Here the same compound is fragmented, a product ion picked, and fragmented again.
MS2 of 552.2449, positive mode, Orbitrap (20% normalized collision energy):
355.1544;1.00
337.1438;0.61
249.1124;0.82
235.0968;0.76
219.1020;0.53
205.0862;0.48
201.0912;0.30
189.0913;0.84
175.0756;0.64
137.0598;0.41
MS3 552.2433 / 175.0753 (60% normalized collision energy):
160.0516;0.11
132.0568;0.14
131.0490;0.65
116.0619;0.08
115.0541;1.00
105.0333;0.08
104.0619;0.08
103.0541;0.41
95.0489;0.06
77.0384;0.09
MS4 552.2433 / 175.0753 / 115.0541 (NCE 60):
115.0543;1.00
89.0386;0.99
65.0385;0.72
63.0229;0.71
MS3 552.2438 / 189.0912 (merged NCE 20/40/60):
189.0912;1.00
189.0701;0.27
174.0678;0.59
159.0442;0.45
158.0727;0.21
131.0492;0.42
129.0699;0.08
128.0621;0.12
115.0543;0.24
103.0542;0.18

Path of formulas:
C27H38NO11+, minus C16H27NO9 gives C11H11O2+, minus C2H4O2 gives C9H7+
C27H38NO11+, minus C15H25NO9 gives C12H13O2+
Adduct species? [M+NH4]+. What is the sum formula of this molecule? C27H34O11. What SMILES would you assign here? COc1ccc(C2OCC3C(c4ccc(OC5OC(CO)C(O)C(O)C5O)c(OC)c4)OCC23)cc1OC. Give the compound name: Phillyrin.
